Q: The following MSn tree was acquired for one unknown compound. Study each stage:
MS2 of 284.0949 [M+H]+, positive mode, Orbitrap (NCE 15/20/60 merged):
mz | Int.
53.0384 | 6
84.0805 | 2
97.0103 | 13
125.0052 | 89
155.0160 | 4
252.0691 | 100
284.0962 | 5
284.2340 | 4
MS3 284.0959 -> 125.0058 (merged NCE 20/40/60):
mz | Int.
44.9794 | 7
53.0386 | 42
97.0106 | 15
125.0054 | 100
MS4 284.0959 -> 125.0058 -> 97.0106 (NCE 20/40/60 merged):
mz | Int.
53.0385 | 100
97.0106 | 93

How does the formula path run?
C13H18NO4S+ -(C7H13NO3)-> C6H5OS+ -(CO)-> C5H5S+
1. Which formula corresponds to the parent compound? C13H17NO4S
2. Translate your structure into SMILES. COCc1ccsc1C(=O)N1CCCC(C(=O)O)C1
